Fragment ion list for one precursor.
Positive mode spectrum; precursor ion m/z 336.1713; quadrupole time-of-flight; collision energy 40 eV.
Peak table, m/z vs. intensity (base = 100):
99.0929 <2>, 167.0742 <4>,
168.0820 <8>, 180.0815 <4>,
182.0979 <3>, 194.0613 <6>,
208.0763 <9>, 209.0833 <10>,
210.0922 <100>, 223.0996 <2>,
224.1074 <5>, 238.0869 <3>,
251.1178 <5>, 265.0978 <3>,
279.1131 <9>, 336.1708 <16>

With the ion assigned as [M+H]+, the free molecule has mass 336.1713 - 1.0073 = 335.1640.
Note: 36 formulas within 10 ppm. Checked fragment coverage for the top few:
C20H21N3O2 +1.9 ppm, 100%
C10H19F2N9O2 +3.1 ppm, 90%
C12H25N5O4S +3.9 ppm, 90%
C13H18FN9O +6.5 ppm, 91%
C16H17N9 +9.9 ppm, 100%
C20H21N3O2 and C16H17N9 tie on the fragments. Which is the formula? C20H21N3O2 (+1.9 ppm, RDBE 12).
Subformula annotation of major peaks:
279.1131 C17H15N2O2+, loss of C3H7N
251.1178 C16H15N2O+, loss of C4H7NO
210.0922 C14H12NO+, loss of C6H10N2O
209.0833 C14H11NO+, loss of C6H11N2O
208.0763 C14H10NO+, loss of C6H12N2O
194.0613 C13H8NO+, loss of C7H14N2O
180.0815 C13H10N+, loss of C7H12N2O2
168.0820 C12H10N+, loss of C8H12N2O2
167.0742 C12H9N+, loss of C8H13N2O2
Matched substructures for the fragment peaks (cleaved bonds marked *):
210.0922 *c1cc(-c2ccc(C)o2)nc2ccccc12
209.0833 *c1cc(-c2ccc(C)o2)nc2ccccc12
208.0763 *c1cc(-c2ccc(C)o2)nc2ccccc12
194.0613 *c1ccc(-c2cc(*)c3ccccc3n2)o1
Answer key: 2-(5-methylfuran-2-yl)-4-(4-methylpiperazine-1-carbonyl)quinoline (C20H21N3O2); SMILES Cc1ccc(-c2cc(C(=O)N3CCN(C)CC3)c3ccccc3n2)o1
